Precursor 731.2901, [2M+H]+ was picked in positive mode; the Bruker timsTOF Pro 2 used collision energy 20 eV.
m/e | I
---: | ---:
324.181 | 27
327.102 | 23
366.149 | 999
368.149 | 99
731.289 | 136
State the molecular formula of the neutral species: C17H23N3O4S
